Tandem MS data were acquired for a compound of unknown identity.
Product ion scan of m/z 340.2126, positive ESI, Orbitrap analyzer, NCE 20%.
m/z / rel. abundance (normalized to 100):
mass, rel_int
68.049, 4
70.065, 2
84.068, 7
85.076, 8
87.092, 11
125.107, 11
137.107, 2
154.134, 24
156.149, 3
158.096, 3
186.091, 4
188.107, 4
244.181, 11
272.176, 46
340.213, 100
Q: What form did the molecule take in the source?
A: [M+H]+
Q: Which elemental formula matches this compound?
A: C19H25N5O
Q: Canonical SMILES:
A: O=C(C(c1ccccc1)n1cccn1)N1CCC(N2CCNCC2)C1
